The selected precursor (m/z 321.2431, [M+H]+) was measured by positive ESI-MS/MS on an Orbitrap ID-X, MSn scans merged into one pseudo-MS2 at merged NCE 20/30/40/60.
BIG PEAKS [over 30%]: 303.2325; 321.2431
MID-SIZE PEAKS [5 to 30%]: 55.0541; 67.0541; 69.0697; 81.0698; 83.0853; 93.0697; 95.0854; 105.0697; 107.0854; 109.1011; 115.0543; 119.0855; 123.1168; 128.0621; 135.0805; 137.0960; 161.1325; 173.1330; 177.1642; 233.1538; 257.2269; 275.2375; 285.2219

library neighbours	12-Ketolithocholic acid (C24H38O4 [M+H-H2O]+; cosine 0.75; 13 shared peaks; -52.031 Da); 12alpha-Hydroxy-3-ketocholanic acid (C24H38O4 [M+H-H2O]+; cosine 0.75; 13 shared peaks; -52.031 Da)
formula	C20H32O3
class	Lipids and lipid-like molecules > Prenol lipids > Diterpenoids
smiles	CC1=C(CCC(C)CC(=O)O)C2(C)CCCC(C)(C)C2CC1=O
